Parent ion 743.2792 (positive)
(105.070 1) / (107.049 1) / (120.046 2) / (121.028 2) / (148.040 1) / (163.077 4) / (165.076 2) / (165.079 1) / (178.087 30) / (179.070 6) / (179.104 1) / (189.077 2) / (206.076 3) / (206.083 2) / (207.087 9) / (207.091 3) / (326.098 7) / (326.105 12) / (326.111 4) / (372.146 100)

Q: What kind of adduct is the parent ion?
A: [2M+H]+
Q: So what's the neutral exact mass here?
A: 371.1369
Q: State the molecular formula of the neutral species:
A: C20H21NO6
Q: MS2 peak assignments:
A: 372.146 C20H22NO6+; 326.105 C18H16NO5+; 179.070 C10H11O3+; 178.087 C10H12NO2+
Q: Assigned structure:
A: CCOC(=O)c1ccc(OCC(=O)Nc2ccc3c(c2)OCCCO3)cc1
Q: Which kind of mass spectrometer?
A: Bruker timsTOF Pro 2
Q: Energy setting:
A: stepped 20/40/60 eV
Q: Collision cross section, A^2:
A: 280.5
